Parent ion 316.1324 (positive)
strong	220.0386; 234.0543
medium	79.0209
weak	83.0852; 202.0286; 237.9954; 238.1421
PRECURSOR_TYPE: [M+H]+
Formula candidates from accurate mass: C11H23F2N3OS2 (+0.2 ppm), C13H21N3O4S (-0.5 ppm), C12H23ClFNO5 (+0.8 ppm); 21 CHNOPSFCl formulas within 5 ppm
Molecular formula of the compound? C13H21N3O4S
Precursor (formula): C13H22N3O4S+
Major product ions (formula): 234.0543 C7H12N3O4S+; 220.0386 C6H10N3O4S+; 202.0286 C6H8N3O3S+
Compound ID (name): methyl 5-[cyclohexyl(ethyl)sulfamoyl]-1H-pyrazole-3-carboxylate
Canonical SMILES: CCN(C1CCCCC1)S(=O)(=O)c1cc(C(=O)OC)n[nH]1
Instrument: Orbitrap ID-X
Which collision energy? NCE 15
